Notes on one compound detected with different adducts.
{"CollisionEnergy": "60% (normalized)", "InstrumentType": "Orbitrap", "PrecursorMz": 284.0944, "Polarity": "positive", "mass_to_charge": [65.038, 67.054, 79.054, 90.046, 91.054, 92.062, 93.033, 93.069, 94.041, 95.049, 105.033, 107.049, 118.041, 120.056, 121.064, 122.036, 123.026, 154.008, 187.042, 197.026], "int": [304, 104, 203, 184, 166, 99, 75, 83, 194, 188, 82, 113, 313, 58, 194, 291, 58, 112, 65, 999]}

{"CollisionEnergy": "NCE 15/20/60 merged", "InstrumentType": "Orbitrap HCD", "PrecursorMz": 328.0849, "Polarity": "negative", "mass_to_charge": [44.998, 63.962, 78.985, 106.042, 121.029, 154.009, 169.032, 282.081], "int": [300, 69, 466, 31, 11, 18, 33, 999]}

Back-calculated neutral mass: 283.0871 from 284.0944 as [M+H]+; 283.0867 from 328.0849 as [M+HCOO]-.
Formula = C13H17NO4S
Fragments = from the [M+HCOO]- precursor, 282.081 C13H16NO4S-; 169.032 C8H9O2S-; 78.985 CH3O2S-; 63.962 O2S-
Smiles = C(=O)(NC1CCOC1)c1ccc(C)c(S(C)(=O)=O)c1
